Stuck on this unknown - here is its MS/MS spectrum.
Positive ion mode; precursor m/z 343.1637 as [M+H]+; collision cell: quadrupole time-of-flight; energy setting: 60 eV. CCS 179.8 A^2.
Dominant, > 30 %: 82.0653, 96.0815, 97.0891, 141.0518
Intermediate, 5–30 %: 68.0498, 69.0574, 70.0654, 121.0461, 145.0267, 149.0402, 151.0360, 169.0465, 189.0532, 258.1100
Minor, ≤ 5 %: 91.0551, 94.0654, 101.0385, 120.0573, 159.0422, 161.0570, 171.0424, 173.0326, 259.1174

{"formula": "C17H21F3N2O2", "smiles": "FC(F)(F)c1ccc(OCCN2CCCC2C(=O)NC2CC2)cc1", "name": "N-cyclopropyl-1-{2-[4-(trifluoromethyl)phenoxy]ethyl}pyrrolidine-2-carboxamide"}
